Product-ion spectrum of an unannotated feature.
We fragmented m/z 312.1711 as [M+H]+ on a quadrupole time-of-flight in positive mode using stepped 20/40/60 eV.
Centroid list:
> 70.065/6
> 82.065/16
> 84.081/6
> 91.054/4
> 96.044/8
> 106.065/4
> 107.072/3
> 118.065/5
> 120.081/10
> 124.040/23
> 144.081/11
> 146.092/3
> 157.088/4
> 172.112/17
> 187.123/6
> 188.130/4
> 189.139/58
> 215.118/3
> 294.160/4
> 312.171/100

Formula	C18H21N3O2
Smiles	Cc1cc(CC(=O)N2CC3CCCN3Cc3ccccc32)no1
